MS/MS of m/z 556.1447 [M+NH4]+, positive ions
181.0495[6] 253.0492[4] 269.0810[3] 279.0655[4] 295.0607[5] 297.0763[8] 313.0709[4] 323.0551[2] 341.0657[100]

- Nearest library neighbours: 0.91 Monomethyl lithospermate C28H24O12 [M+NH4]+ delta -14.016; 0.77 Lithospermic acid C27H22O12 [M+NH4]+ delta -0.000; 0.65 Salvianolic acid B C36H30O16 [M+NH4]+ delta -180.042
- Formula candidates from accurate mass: C21H26ClF6O5P (-0.3 ppm), C27H22O12 (-0.5 ppm), C40H14N2O (+0.5 ppm), C19H25F6N2O5PS (-3.2 ppm); 363 CHNOPSFCl formulas within 5 ppm
- Molecular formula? C27H22O12
- Which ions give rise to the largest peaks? 341.0657 C18H13O7+; 313.0709 C17H13O6+; 297.0763 C17H13O5+; 295.0607 C17H11O5+; 181.0495 C9H9O4+
- Which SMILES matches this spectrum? O=C(O)C=Cc1ccc(O)c2c1C(C(=O)OC(Cc1ccc(O)c(O)c1)C(=O)O)C(c1ccc(O)c(O)c1)O2
- Instrument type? Orbitrap ID-X
- CE: NCE 20%
